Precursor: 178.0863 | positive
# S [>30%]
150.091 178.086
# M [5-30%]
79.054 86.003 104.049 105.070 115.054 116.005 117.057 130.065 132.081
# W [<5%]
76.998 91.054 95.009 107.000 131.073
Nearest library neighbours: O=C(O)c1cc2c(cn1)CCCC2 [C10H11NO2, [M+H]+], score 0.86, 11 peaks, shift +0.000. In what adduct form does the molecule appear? [M+H]+. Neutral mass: 177.0790. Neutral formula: C10H11NO2. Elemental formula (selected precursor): C10H12NO2+. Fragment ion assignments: 150.091 C9H12NO+, 132.081 C9H10N+, 117.057 C8H7N+, 115.054 C9H7+, 104.049 C7H6N+. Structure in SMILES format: O=C(O)c1ccc2c(n1)CCCC2. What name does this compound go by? 5,6,7,8-tetrahydroquinoline-2-carboxylic acid. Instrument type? Orbitrap ID-X. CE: stepped or merged NCE 20/30/45/60.
